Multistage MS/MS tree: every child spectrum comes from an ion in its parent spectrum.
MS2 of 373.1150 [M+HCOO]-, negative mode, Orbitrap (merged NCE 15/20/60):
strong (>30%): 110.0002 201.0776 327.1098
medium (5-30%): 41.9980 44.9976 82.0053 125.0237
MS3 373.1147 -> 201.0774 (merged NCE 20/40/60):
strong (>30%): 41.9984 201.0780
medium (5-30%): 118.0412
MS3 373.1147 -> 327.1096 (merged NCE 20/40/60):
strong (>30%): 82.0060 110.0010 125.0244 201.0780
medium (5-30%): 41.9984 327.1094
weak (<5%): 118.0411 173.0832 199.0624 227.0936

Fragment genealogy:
C17H17N4O6- -(CH2O2)-> C16H15N4O4-
Question: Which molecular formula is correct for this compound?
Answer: C16H16N4O4
Question: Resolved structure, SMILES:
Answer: COc1coc(C(=O)NCCCc2nnc3ccccn23)cc1=O
